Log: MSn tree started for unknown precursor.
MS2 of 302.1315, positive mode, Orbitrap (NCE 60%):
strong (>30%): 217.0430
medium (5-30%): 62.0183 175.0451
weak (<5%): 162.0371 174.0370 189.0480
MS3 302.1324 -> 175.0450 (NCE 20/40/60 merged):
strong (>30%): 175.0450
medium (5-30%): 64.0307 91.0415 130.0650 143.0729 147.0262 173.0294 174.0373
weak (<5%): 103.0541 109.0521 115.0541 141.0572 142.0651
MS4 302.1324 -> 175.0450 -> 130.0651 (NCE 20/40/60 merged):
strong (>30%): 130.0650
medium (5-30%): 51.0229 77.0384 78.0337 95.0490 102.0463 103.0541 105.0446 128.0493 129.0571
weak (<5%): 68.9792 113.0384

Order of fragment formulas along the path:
C16H20N3OS+ -(C6H11N2O)-> C10H9NS+ -(CHS)-> C9H8N+
Q: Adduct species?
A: [M+H]+
Q: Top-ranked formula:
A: C16H19N3OS
Q: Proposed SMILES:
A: O=C(NCc1ccnc(-c2ccsc2)c1)NC1CCCC1
